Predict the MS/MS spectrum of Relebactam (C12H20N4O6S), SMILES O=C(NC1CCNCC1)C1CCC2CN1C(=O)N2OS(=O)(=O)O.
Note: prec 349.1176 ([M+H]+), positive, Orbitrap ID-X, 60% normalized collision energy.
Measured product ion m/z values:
BEGIN PEAKS
42.034[35] (C2H4N+)
55.054[169] (C4H7+)
56.049[293] (C3H6N+)
67.054[48] (C5H7+)
68.049[58] (C4H6N+)
80.049[44] (C5H6N+)
82.065[59] (C5H8N+)
84.081[999] (C5H10N+)
97.076[37] (C5H9N2+)
141.066[180] (C6H9N2O2+)
186.088[49] (C7H12N3O3+)
252.135[39] (C12H18N3O3+)
END PEAKS
